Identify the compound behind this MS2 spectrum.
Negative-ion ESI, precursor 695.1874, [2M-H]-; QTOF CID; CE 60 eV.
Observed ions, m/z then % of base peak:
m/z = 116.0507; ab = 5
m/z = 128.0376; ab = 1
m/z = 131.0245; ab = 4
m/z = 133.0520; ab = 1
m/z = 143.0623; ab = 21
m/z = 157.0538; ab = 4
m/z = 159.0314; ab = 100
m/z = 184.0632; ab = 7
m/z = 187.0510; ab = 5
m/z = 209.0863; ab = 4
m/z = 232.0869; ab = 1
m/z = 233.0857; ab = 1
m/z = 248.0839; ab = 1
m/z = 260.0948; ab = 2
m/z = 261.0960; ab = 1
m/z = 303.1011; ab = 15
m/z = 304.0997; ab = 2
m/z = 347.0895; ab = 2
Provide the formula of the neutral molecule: C17H12N6O3
Predicted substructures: carboxylic acid, amide, benzene ring, pyrazole
Structure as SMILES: O=C(O)c1cc(C(=O)Nc2ccc3[nH]nnc3c2)n(-c2ccccc2)n1
